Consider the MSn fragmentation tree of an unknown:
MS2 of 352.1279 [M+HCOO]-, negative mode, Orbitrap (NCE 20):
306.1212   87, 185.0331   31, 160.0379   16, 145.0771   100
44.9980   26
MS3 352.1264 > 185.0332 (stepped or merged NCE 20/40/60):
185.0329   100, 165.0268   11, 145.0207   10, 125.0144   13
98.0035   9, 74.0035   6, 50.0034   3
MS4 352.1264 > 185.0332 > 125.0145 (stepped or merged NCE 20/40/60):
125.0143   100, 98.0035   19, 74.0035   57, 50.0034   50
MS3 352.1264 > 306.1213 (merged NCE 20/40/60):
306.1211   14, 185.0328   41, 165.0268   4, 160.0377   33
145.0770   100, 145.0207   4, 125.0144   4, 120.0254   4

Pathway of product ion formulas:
C17H17F3N3O2- -(C9H13NO2)-> C8H4F3N2- -(F3H3)-> C8HN2-
C17H17F3N3O2- -(CH2O2)-> C16H15F3N3-
- Predicted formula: C16H16F3N3
- Candidate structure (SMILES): Cc1cc(C)cc(NC(N)=Nc2ccccc2C(F)(F)F)c1
- Which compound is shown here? 1A-116
